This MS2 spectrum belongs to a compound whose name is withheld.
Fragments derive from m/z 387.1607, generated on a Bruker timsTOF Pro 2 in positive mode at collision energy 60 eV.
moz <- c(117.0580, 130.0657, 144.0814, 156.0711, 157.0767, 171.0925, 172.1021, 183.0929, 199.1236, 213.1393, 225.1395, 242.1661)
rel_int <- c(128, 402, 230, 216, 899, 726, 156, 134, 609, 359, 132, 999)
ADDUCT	[M+H]+
NEUTRAL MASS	386.1525
PRECURSOR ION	C18H23N6O2S+
FRAGMENTS	242.1661 C15H20N3+, 199.1236 C13H15N2+, 171.0925 C11H11N2+, 157.0767 C10H9N2+, 130.0657 C9H8N+
FORMULA	C18H22N6O2S
RDBE	11
GROUPS	sulfonamide; benzene ring; pyrazole
SMILES	Cn1nncc1S(=O)(=O)N1Cc2cnn(-c3ccccc3)c2CC(C)(C)C1
